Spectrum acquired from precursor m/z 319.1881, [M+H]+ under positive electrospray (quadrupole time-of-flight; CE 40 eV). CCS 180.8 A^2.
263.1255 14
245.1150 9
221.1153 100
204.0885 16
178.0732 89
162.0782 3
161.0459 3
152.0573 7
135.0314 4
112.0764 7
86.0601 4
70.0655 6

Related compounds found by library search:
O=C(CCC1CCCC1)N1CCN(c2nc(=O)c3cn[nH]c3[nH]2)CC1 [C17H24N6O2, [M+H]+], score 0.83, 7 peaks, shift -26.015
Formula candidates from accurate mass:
C15H22N6O2 (+1.3 ppm), C17H28F2OS (-6.5 ppm), C13H21F3N6 (+8.9 ppm); 24 CHNOPSFCl formulas within 10 ppm
What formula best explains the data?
C15H22N6O2
The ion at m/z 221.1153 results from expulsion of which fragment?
C6H10O
Ring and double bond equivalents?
8
Give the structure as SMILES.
CC(=O)N1CCN(c2nc3c(cnn3C(C)(C)C)c(=O)[nH]2)CC1
Identify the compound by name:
6-(4-acetylpiperazin-1-yl)-1-tert-butyl-1H,4H,5H-pyrazolo[3,4-d]pyrimidin-4-one
